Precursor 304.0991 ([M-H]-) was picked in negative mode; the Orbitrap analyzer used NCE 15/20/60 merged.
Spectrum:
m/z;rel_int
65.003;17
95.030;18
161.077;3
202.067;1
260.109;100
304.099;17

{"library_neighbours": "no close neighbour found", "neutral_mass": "305.1063", "formula": "C16H16FNO4", "fragments": "260.109 C15H15FNO2-; 95.030 C6H4F-; 65.003 C4HO-", "neutral_losses": "CO2 (carbon dioxide) to 260.109", "groups": "carboxylic acid, amide, benzene ring, furan, aryl fluoride", "name": "5-{ethyl[1-(4-fluorophenyl)ethyl]carbamoyl}furan-3-carboxylic acid", "smiles": "CCN(C(=O)c1cc(C(=O)O)co1)C(C)c1ccc(F)cc1"}
